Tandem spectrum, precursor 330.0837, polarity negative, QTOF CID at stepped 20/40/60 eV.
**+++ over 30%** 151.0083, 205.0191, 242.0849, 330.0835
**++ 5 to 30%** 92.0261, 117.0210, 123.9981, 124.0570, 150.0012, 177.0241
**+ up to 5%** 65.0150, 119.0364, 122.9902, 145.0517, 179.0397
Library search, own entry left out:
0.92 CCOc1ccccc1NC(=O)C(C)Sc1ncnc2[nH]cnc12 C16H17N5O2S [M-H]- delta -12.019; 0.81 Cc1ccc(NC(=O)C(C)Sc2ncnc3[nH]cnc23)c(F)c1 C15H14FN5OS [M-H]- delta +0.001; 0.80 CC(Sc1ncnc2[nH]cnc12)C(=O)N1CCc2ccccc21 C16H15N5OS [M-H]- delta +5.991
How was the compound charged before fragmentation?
[M-H]-
So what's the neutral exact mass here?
331.0903
Molecular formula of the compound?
C15H14FN5OS
Assign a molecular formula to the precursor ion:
C15H13FN5OS-
Assigned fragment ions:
205.0191 C8H5N4OS-, 177.0241 C7H5N4S-, 151.0083 C5H3N4S-, 124.0570 C7H7FN-, 119.0364 C5H3N4-, 117.0210 C5HN4-
Unsaturation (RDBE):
11
Proposed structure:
C(=O)(Nc1cc(F)ccc1C)C(C)Sc1ncnc2[nH]cnc12
What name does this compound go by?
N-(5-fluoro-2-methylphenyl)-2-(9H-purin-6-ylsulfanyl)propanamide
